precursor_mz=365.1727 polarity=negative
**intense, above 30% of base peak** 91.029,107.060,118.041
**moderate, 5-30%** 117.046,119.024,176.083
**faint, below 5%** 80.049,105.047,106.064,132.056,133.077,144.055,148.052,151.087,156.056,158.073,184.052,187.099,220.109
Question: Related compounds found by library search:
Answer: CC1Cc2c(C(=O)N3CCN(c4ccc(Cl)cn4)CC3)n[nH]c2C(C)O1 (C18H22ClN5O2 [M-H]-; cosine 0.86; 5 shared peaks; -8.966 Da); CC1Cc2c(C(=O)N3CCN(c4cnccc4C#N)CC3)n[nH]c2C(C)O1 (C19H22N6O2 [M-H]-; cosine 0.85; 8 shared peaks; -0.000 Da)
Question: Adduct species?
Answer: [M-H]-
Question: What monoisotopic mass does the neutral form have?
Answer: 366.1804
Question: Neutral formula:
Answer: C19H22N6O2
Question: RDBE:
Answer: 12
Question: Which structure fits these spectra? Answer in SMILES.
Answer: CC1Cc2c(C(=O)N3CCN(c4cc(C#N)ccn4)CC3)n[nH]c2C(C)O1
Question: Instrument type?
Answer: Bruker timsTOF Pro 2
Question: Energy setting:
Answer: 60 eV
Question: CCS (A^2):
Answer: 199.3
